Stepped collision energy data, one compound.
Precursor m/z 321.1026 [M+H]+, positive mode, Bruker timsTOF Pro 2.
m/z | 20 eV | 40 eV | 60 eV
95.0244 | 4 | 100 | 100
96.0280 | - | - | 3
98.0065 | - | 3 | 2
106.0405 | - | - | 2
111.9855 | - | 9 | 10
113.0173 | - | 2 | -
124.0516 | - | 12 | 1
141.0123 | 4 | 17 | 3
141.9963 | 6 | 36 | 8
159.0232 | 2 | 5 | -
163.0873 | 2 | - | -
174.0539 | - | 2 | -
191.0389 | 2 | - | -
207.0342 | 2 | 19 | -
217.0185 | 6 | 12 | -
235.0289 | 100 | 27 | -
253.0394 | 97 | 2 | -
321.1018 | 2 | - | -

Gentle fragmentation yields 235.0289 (C9H7N4O2S+) as the main ion, while stronger fragmentation makes 95.0244 (C4H3N2O+) the main ion.
formula: C14H16N4O3S
smiles: O=C(O)c1csc(CNC(=O)c2ccnn2C2CCCC2)n1
name: 2-{[(1-cyclopentyl-1H-pyrazol-5-yl)formamido]methyl}-1,3-thiazole-4-carboxylic acid
